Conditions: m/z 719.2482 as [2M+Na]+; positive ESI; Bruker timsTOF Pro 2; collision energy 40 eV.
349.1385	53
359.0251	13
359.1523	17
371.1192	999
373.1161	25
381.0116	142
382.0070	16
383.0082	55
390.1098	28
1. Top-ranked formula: C21H20N2OS
2. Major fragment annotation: 371.1192 C21H20N2NaOS+
